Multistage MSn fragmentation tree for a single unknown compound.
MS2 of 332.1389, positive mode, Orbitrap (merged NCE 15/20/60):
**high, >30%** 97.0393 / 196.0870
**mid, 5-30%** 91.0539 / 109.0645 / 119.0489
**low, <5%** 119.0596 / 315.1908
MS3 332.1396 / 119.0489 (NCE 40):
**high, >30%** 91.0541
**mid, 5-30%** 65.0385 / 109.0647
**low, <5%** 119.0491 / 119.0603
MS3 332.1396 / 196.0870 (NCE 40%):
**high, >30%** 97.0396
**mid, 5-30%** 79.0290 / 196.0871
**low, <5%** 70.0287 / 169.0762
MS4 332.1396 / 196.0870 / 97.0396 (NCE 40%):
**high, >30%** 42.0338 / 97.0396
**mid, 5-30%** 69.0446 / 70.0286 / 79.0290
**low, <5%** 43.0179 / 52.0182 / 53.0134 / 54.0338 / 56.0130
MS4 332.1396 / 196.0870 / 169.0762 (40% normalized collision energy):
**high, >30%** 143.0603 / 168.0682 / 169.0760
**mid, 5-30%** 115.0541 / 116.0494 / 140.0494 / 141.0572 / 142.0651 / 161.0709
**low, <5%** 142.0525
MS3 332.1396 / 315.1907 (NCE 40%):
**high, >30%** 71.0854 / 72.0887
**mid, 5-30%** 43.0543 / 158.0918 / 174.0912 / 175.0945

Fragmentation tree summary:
C20H18N3O2+, minus C12H11N3O gives C8H7O+
C20H18N3O2+, minus C8H8O2 gives C12H10N3+, minus CHN gives C11H9N2+
Adduct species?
[M+H]+
Which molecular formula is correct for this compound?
C20H17N3O2
Structure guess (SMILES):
Cc1cccc(C(=O)N(C(=O)c2cccc(C)c2)c2ncccn2)c1
